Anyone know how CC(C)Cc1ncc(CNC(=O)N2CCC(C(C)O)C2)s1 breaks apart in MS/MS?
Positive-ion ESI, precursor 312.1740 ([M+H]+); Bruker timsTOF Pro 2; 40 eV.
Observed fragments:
TALL [> 30 %]:
197.0750 [C9H13N2OS+]
MEDIUM [5–30 %]:
98.0972 [C6H12N+] 112.0224 [C5H6NS+] 142.0691 [C7H12NS+] 154.0201 [C6H6N2OS+] 155.0277 [C6H7N2OS+] 199.0719
SHORT [≤ 5 %]:
154.0695 [C8H12NS+]
Ion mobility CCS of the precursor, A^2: 181.6
